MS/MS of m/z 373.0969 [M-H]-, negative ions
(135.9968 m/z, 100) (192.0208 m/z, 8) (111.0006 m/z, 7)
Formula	C19H19ClN2O4
Fragments	192.0208 C10H7ClNO-, 111.0006 C6H4Cl-
Rdbe	11
Smiles	C(=O)(NCc1nc(C)c(-c2ccc(Cl)cc2)o1)C1CC2(C1)CC2C(=O)O
Instrument	Bruker timsTOF Pro 2
Collision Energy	60 eV
Ccs	190.5
